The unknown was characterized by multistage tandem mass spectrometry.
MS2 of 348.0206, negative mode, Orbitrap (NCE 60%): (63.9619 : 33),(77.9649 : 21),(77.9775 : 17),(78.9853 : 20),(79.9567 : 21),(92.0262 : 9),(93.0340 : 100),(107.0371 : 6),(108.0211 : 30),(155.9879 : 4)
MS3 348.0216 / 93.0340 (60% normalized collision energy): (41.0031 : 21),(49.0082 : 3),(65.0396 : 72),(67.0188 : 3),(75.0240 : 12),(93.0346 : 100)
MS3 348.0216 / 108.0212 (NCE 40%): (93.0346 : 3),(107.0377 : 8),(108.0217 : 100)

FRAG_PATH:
C12H14NO7S2-, minus C6H9NO6S2 gives C6H5O-
C12H14NO7S2-, minus C6H10NO5S2 gives C6H4O2-
Adduct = [M-H]-
Formula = C12H15NO7S2
Smiles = CC1(NS(=O)(=O)c2ccc(O)c(C(=O)O)c2)CCS(=O)(=O)C1
